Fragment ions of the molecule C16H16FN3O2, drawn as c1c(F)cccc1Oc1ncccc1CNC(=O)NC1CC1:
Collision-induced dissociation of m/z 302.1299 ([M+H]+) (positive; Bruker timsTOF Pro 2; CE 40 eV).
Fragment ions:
M/Z	Relative intensity	assignment
127.055	4
147.061	22
154.066	16
174.072	51	C11H9FN+
182.061	7
184.056	7	C12H7FN+
185.064	5	C12H8FN+
190.067	4	C11H9FNO+
201.059	11	C12H8FNO+
202.067	100	C12H9FNO+
